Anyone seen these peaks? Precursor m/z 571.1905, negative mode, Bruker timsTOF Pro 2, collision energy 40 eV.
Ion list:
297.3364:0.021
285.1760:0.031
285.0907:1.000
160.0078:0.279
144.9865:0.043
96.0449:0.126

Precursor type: [2M-H]-
Formula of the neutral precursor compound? C12H18N2O4S
Q: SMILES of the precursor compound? CNS(=O)(=O)c1ccc(C(=O)NCC2(C)CCC2)o1
